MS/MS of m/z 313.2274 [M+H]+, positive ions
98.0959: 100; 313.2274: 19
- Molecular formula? C20H28N2O
- Fragment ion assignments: 98.0959 C6H12N+
- Which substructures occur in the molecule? amide; tertiary amine; benzene ring; piperidine
- Which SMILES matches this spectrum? O=C(CCN1CCCCC1)Nc1c2c(cc3c1CCC3)CCC2
- Instrument: Orbitrap ID-X
- CE: NCE 30
